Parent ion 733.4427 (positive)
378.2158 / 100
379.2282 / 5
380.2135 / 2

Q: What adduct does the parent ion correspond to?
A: [2M+Na]+
Q: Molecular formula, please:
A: C21H29N3O2
Q: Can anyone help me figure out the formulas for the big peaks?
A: 378.2158 C21H29N3NaO2+
Q: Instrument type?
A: Bruker timsTOF Pro 2
Q: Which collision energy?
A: stepped 20/40/60 eV
Q: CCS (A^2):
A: 276.0
